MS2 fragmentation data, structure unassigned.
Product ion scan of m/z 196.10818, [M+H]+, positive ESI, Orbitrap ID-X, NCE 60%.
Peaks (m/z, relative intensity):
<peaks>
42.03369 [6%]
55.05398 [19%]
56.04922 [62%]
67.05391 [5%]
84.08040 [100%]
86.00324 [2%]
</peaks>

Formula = C9H13N3O2
Smiles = c1(C(=O)O)ccn(C2CCCNC2)n1
Name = 1-(Piperidin-3-yl)-1H-pyrazole-3-carboxylic acid
